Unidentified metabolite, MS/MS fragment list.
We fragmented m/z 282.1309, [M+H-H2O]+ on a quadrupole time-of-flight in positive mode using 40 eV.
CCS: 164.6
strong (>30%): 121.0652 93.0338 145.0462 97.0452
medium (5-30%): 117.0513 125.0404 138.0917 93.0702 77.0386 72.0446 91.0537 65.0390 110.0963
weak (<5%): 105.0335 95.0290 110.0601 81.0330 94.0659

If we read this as [M+H-H2O]+, the neutral should be 282.1309 + 17.0033 = 299.1342 Da.
Of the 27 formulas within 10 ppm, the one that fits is C15H19F2NO3 (+3.0 ppm, RDBE 6).
My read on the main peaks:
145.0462 C7H7F2O+, loss of C8H11NO
138.0917 C8H12NO+, loss of C7H6F2O
121.0652 C8H9O+, loss of C7H9F2NO
117.0513 C6H7F2+, loss of C9H11NO2
97.0452 C6H6F+, loss of C9H12FNO2
93.0702 C7H9+, loss of C8H9F2NO2
93.0338 C6H5O+, loss of C9H13F2NO
Annotation: O=C(O)C1C2CCC(C2)C1NC(=O)C1C2CCC(F)(F)C21, C15H19F2NO3
